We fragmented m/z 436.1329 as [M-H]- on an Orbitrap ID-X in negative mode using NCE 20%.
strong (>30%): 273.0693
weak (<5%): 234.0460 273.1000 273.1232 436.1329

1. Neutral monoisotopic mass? 437.1409
2. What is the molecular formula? C23H23N3O4S
3. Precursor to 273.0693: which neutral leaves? C9H9NO2
4. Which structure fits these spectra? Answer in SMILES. CCOc1ccccc1NC(=O)Cc1csc2nc(-c3ccc(OC)c(OC)c3)cn12
5. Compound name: 2-[6-(3,4-DIMETHOXYPHENYL)IMIDAZO[2,1-B][1,3]THIAZOL-3-YL]-N-(2-ETHOXYPHENYL)ACETAMIDE
